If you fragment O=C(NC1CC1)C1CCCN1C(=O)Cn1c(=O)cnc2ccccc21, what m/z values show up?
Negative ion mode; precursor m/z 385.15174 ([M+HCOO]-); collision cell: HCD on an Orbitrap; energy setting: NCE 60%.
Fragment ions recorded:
# +++ (>30%)
44.99771; 145.04011 [C8H5N2O-]
# ++ (5-30%)
131.06088 [C8H7N2-]; 153.10266 [C8H13N2O-]; 159.05571 [C9H7N2O-]
# + (<5%)
117.04530 [C7H5N2-]; 147.05574 [C8H7N2O-]; 185.03493 [C10H5N2O2-]
